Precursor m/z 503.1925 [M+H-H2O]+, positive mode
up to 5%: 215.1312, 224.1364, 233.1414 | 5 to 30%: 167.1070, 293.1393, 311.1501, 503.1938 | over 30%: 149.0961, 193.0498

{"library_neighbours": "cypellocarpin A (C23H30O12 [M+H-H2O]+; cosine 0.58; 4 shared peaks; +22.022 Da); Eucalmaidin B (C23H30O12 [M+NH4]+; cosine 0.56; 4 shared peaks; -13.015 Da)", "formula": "C26H32O11", "smiles": "Cc1cc(=O)c2c(O)cc(OC3OC(COC(=O)C4=CCC(C(C)(C)O)CC4)C(O)C(O)C3O)cc2o1", "name": "cypellocarpin C", "reported_from": "Eucalyptus cypellocarpa, Eucalyptus camaldulensis, among others", "instrument": "Orbitrap ID-X", "collision_energy": "15% (normalized)"}
